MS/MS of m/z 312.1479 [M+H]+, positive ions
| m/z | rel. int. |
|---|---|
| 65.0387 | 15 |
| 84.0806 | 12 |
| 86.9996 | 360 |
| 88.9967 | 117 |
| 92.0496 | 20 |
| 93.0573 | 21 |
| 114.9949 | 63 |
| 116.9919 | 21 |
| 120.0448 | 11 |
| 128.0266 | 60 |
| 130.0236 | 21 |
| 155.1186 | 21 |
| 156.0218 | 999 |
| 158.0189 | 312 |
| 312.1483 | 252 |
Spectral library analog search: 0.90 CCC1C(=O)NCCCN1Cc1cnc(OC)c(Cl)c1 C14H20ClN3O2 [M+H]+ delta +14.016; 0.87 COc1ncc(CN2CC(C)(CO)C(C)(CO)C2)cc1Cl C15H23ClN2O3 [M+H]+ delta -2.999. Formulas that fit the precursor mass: C11H23FN3O4P (-1.3 ppm), C15H22ClN3O2 (+1.8 ppm), C12H23ClFN3O3 (-1.8 ppm), C13H18F5N3 (-4.7 ppm); 30 CHNOPSFCl formulas within 10 ppm. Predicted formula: C15H22ClN3O2. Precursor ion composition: C15H23ClN3O2+. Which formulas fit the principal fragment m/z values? 156.0218 C7H7ClNO+; 128.0266 C6H7ClN+. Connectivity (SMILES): COc1ncc(CN2CCCCCNC(=O)CC2)cc1Cl. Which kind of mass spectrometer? Bruker timsTOF Pro 2. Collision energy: 20/40/60 eV combined. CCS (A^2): 172.6.
